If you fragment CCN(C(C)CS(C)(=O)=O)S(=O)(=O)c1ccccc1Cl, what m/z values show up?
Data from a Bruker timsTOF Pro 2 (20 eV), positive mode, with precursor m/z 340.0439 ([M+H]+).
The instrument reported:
- strong [>30%]: 220.020 [C8H11ClNO2S+]
- medium [5-30%]: 121.032 [C4H9O2S+]	174.962 [C6H4ClO2S+]	191.989 [C6H7ClNO2S+]	340.044 [C12H19ClNO4S2+]
Ion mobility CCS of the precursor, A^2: 161.4
